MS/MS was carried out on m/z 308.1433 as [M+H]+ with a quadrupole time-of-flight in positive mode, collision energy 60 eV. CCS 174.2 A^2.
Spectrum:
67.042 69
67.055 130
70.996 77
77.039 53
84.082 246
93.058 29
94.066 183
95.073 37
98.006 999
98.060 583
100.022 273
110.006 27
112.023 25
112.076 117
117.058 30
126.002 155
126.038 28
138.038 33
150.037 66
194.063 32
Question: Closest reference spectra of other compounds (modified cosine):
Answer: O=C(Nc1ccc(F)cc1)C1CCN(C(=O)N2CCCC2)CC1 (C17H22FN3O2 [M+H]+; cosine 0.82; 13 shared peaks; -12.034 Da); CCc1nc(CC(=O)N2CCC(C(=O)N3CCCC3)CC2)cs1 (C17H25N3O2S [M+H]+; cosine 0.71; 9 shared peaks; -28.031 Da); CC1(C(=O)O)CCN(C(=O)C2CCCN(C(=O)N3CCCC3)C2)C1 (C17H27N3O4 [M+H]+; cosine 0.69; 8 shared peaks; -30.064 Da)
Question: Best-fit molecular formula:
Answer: C15H21N3O2S
Question: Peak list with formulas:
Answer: 126.002 C5H4NOS+; 112.076 C6H10NO+; 100.022 C4H6NS+; 98.060 C5H8NO+; 98.006 C4H4NS+; 94.066 C6H8N+; 84.082 C5H10N+; 67.055 C5H7+
Question: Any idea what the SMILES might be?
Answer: O=C(Nc1ccsc1)C1CCN(C(=O)N2CCCC2)CC1
